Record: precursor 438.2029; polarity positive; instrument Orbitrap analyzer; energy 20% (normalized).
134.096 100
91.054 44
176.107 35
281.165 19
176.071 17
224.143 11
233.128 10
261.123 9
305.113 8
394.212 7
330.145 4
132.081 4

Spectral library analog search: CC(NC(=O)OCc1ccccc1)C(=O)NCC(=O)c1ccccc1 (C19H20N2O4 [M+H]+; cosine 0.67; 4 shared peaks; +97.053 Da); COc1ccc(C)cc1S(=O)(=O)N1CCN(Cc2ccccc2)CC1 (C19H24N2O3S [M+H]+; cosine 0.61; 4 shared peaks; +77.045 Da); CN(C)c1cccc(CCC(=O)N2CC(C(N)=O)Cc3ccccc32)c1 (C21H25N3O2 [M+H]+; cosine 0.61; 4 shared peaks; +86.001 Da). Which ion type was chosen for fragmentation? [M+H]+. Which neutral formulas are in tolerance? C24H33ClFNOS (+0.2 ppm), C24H27N3O5 (+1.3 ppm), C14H25F2N9O5 (+2.2 ppm); 71 CHNOPSFCl formulas within 5 ppm. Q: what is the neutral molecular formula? C24H27N3O5. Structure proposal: O=C(NCC(=O)N1CCc2ccccc2C1)C1CC(O)CN1C(=O)OCc1ccccc1.
